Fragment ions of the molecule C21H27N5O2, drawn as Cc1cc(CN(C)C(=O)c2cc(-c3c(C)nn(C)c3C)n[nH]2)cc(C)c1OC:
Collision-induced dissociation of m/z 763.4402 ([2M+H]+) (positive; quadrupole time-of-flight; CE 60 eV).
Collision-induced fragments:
over 30%: 149.097 [C10H13O+] / 203.094 [C10H11N4O+]
5 to 30%: 149.109 / 204.018
